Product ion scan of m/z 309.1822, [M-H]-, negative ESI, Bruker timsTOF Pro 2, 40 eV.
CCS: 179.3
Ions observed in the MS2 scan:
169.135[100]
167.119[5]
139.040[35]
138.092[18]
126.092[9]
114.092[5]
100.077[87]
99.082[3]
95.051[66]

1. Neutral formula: C16H26N2O4
2. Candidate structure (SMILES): CC(C)(C)C(=O)N1CCN(C(=O)CC2(CC(=O)O)CC2)CC1
